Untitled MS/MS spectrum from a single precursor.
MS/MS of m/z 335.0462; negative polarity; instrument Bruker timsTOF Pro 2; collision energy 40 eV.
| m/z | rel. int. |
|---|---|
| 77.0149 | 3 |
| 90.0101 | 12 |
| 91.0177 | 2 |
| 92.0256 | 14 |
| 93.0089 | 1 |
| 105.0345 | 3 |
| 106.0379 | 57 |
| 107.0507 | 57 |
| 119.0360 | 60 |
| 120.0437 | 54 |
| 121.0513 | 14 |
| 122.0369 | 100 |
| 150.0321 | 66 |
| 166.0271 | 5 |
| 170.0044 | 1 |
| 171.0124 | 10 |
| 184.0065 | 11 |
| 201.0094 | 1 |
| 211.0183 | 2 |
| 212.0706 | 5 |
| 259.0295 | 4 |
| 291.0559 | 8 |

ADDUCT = [M-H]-
FORMULA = C13H12N4O5S
SMILES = Cc1cc(C(=O)O)c(O)c(S(=O)(=O)Nc2nn(C)cc2C#N)c1
